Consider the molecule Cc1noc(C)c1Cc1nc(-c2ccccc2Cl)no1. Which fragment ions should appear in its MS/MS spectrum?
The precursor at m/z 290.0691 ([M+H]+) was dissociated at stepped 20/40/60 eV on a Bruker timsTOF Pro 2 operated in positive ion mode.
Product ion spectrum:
30-100%:
110.061; 111.000; 151.006; 179.001; 290.070
5-30%:
68.050; 74.016; 75.024; 99.000; 153.022
0-5%:
82.066; 84.985; 96.045; 138.056; 139.006
